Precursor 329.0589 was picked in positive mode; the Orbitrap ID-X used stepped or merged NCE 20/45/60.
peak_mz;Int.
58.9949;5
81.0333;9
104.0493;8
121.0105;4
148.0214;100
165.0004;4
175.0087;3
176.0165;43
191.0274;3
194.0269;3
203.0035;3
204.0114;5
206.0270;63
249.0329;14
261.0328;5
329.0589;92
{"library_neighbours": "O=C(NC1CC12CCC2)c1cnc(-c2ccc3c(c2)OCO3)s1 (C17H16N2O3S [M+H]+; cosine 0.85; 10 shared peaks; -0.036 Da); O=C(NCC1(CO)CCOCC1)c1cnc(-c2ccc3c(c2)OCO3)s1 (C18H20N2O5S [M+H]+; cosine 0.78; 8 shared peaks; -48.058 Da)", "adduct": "[M+H]+", "formula": "C16H12N2O4S", "precursor_ion": "C16H13N2O4S+", "fragments": "249.0329 C11H9N2O3S+; 206.0270 C10H8NO2S+; 176.0165 C9H6NOS+; 148.0214 C8H6NS+; 81.0333 C5H5O+", "smiles": "s1c(C(=O)NCc2ccoc2)cnc1-c1ccc2c(c1)OCO2"}
